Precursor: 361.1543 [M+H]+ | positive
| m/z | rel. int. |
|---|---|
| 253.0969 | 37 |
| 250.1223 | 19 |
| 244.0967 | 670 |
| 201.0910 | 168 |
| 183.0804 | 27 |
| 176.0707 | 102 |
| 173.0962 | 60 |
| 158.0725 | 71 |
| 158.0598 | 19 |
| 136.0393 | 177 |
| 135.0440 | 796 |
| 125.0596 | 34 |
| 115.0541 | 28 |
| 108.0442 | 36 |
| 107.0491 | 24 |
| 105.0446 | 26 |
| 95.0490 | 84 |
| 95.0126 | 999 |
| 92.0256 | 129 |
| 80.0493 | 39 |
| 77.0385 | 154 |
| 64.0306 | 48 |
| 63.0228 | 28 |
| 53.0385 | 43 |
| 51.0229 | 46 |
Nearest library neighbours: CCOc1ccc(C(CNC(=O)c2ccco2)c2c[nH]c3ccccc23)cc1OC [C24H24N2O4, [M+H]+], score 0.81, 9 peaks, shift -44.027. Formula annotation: C22H20N2O3. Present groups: amide, methoxy, benzene ring, indole, furan. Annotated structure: COc1ccc(C(CNC(=O)c2ccco2)c2c[nH]c3ccccc23)cc1. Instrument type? Orbitrap ID-X, MSn scans merged into one pseudo-MS2. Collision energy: NCE 15/20/40/60 merged.
